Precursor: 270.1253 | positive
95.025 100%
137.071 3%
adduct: [M+H]+
formula: C12H16FN3O3
precursor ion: C12H17FN3O3+
smiles: CCCn1cc(C(=O)N2CCC(F)(C(=O)O)C2)cn1
instrument: Bruker timsTOF Pro 2
collision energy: 60 eV
ccs: 162.4
